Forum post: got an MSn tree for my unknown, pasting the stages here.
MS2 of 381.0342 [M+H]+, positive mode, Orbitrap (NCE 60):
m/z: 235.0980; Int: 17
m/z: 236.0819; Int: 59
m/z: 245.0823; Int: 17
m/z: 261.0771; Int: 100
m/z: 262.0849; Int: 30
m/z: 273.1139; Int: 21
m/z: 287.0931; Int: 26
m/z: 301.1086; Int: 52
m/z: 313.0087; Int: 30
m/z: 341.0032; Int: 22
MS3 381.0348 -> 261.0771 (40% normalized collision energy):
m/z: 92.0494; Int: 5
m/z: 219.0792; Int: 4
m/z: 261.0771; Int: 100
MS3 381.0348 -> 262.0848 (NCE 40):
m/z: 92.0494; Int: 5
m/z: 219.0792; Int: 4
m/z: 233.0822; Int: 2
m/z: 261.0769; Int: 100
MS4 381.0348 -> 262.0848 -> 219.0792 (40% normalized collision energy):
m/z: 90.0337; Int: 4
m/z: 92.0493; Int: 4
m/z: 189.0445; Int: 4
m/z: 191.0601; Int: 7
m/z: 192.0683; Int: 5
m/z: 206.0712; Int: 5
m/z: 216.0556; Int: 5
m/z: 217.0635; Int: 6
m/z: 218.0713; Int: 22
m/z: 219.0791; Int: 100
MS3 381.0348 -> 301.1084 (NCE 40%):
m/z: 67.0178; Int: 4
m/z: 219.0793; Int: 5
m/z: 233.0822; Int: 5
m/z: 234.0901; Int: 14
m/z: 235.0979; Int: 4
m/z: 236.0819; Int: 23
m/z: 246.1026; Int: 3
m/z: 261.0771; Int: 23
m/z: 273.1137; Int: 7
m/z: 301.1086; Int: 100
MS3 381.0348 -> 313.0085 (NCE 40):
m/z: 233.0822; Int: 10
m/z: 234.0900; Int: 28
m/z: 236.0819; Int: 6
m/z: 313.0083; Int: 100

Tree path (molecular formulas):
C18H14BrN4O+ -(C3H5Br)-> C15H9N4O+
C18H14BrN4O+ -(C3H4Br)-> C15H10N4O+ -(CHNO)-> C14H9N3+
C18H14BrN4O+ -(BrH)-> C18H13N4O+
C18H14BrN4O+ -(C4H4O)-> C14H10BrN4+
1. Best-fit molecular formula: C18H13BrN4O
2. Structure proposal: CC#CC(=O)Nc1ccc2ncnc(Nc3cccc(Br)c3)c2c1
